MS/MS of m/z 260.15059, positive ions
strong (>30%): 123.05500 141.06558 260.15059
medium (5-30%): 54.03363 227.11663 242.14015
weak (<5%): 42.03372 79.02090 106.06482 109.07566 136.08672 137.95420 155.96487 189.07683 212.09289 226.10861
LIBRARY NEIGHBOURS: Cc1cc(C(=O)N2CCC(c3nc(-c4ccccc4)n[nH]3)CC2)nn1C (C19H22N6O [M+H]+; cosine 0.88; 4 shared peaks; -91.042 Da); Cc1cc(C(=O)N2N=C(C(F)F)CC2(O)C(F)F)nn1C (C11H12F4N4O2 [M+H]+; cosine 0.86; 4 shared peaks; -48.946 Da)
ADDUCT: [M+H]+
NEUTRAL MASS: 259.1433
FORMULA: C13H17N5O
FRAGMENTS: 242.14015 C13H16N5+, 227.11663 C12H13N5+, 136.08672 C7H10N3+, 123.05500 C6H7N2O+, 42.03372 C2H4N+
SMILES: Cc1cc(C(=O)Nc2cccnc2N(C)C)nn1C
INSTRUMENT: Orbitrap ID-X
COLLISION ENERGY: NCE 20/30/60 merged
